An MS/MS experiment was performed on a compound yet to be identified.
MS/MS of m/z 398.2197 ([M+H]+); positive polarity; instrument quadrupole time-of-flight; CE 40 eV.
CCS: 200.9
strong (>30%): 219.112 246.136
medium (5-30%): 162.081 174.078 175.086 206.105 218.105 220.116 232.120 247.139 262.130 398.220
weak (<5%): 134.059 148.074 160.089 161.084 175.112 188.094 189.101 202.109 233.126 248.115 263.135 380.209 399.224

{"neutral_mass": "397.2114", "precursor_ion": "C21H28N5O3+", "fragments": "262.130 C12H16N5O2+; 246.136 C12H16N5O+; 218.105 C10H12N5O+", "formula": "C21H27N5O3", "rdbe": "11", "groups": "alcohol, aniline nitrogen, benzene ring, morpholine, imidazole, pyrimidine", "smiles": "Cc1ccc(C)c(OCC(O)Cn2cnc3c(N4CCOCC4)ncnc32)c1C"}
